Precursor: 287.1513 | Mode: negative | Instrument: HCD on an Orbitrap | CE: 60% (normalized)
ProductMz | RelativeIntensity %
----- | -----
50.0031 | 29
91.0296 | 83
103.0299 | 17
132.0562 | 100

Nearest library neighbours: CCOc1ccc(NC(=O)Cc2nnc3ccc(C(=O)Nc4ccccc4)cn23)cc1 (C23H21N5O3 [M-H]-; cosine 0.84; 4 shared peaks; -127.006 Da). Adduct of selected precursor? [M-H]-. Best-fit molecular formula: C15H20N4O2. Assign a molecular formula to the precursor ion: C15H19N4O2-. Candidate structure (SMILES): Cc1nnc2ccc(C(=O)NC3CCOC(C)(C)C3)cn12.
